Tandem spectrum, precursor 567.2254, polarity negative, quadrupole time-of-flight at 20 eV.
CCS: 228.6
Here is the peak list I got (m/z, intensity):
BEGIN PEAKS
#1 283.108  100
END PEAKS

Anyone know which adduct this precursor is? [2M-H]-
What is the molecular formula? C16H16N2O3
Annotate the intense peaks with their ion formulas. 283.108 C16H15N2O3-
